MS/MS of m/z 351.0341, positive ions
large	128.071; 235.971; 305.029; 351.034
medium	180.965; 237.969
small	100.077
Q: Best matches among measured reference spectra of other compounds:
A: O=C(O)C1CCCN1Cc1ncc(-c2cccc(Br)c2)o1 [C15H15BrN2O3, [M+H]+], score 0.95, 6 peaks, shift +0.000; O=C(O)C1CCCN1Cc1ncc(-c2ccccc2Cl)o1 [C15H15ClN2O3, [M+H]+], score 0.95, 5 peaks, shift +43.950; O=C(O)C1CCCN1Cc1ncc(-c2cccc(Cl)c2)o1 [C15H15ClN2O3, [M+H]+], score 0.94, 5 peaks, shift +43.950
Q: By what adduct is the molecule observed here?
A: [M+H]+
Q: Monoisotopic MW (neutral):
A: 350.0266
Q: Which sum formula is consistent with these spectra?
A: C15H15BrN2O3
Q: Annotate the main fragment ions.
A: 305.029 C14H14BrN2O+, 235.971 C10H7BrNO+, 128.071 C6H10NO2+, 100.077 C5H10NO+
Q: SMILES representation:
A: O=C(O)C1CCCN1Cc1ncc(-c2ccccc2Br)o1
Q: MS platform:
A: Bruker timsTOF Pro 2
Q: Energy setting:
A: 20 eV
Q: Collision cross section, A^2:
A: 171.6
